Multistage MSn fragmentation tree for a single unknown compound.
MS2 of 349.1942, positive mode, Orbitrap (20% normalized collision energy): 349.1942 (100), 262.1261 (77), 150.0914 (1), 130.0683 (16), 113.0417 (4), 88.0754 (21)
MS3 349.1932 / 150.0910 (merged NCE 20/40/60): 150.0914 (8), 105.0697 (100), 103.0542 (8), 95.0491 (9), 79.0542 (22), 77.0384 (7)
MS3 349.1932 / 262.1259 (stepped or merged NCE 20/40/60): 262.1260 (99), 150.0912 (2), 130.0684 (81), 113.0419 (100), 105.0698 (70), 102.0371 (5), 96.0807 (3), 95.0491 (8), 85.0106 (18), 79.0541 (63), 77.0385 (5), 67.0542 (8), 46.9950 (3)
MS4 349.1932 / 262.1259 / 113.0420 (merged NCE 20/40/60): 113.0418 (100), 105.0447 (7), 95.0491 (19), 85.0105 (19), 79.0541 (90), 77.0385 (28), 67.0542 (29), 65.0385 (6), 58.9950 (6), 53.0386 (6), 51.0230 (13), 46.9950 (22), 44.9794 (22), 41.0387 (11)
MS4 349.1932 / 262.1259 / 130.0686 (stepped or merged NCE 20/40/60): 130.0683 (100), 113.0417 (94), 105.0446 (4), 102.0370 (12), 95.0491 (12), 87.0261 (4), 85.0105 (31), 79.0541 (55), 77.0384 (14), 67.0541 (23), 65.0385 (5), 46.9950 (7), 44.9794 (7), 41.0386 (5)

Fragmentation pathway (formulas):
C19H29N2O2S+, minus C10H17NOS gives C9H12NO+
C19H29N2O2S+, minus C4H9NO gives C15H20NOS+, minus C9H11NO gives C6H9S+
C19H29N2O2S+, minus C4H9NO gives C15H20NOS+, minus C9H8O gives C6H12NS+
{"adduct": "[M+H]+", "formula": "C19H28N2O2S", "smiles": "Cc1cccc(CC(=O)NCC2(N3CCOCC3)CCSCC2)c1"}
